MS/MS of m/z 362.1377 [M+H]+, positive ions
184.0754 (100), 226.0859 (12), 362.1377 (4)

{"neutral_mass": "361.1314", "formula": "C22H19NO4", "precursor_ion": "C22H20NO4+", "class": "Benzenoids > Benzene and substituted derivatives > Diphenylmethanes", "name": "bisacodyl", "smiles": "c1cc(OC(C)=O)ccc1C(c1ccc(OC(C)=O)cc1)c1ccccn1", "instrument": "Orbitrap ID-X", "collision_energy": "30% (normalized)"}
